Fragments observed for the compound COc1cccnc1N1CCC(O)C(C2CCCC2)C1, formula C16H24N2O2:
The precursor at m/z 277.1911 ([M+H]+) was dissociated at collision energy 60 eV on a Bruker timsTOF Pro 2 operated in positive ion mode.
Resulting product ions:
major, above 30% of base peak at m/z 78.0350 [C5H4N+]	121.0404 [C6H5N2O+]	135.0559 [C7H7N2O+]	137.0718 [C7H9N2O+]	147.0569 [C8H7N2O+].
moderate, 5-30% at m/z 79.0553 [C6H7+]	81.0709 [C6H9+]	175.0869 [C10H11N2O+].
Ion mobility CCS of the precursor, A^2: 165.2
